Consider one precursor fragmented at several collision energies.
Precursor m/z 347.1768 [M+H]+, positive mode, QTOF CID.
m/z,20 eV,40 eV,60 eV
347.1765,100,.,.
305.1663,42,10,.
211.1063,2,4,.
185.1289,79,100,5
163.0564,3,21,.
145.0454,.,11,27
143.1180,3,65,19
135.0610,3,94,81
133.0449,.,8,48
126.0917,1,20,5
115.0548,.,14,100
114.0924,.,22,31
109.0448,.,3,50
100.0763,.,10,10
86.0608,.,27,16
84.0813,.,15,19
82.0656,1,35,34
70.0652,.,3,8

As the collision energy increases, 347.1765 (C19H24FN2O3+) gives way to 115.0548 (C9H7+) as the dominant ion.
{"formula": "C19H23FN2O3", "name": "1-{4-acetyl-octahydro-2H-pyrido[4,3-b][1,4]oxazin-6-yl}-4-(2-fluorophenyl)but-3-en-1-one", "smiles": "CC(=O)N1CCOC2CCN(C(=O)CC=Cc3ccccc3F)CC21"}
